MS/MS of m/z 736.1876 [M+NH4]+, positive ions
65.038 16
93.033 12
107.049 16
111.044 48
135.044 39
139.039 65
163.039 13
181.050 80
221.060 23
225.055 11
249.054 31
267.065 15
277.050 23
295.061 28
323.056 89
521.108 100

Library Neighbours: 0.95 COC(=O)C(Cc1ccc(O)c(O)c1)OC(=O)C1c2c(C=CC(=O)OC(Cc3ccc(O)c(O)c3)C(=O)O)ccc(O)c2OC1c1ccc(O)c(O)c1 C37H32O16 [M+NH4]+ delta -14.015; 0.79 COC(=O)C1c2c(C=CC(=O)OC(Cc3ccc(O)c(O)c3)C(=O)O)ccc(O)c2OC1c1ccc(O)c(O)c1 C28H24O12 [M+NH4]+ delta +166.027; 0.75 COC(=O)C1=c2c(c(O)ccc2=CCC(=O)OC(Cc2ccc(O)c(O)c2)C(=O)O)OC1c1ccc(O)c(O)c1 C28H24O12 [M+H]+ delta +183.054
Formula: C36H30O16
Fragments: 521.108 C27H21O11+, 323.056 C18H11O6+, 295.061 C17H11O5+, 249.054 C16H9O3+, 181.050 C9H9O4+, 139.039 C7H7O3+, 135.044 C8H7O2+, 111.044 C6H7O2+
Diagnostic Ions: 107.049 = hydroxybenzyl
Class: Phenylpropanoids and polyketides / 2-arylbenzofuran flavonoids
Np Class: Shikimates and Phenylpropanoids; Lignans; Neolignans
Smiles: O=C(C=Cc1ccc(O)c2c1C(C(=O)OC(Cc1ccc(O)c(O)c1)C(=O)O)C(c1ccc(O)c(O)c1)O2)OC(Cc1ccc(O)c(O)c1)C(=O)O
Name: Salvianolic acid B
Instrument: Orbitrap ID-X, MSn scans merged into one pseudo-MS2
Collision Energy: NCE 15/20/40/60 merged
